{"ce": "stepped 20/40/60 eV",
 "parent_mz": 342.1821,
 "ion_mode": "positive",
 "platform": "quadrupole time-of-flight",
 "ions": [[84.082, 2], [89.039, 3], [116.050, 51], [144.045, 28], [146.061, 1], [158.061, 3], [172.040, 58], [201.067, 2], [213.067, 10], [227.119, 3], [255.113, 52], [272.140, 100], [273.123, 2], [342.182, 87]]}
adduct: [M+H]+
formula: C19H23N3O3
smiles: CC(C)C(=O)NC1CCCN(C(=O)c2cc(O)nc3ccccc23)C1
name: N-[1-(2-hydroxyquinoline-4-carbonyl)piperidin-3-yl]-2-methylpropanamide
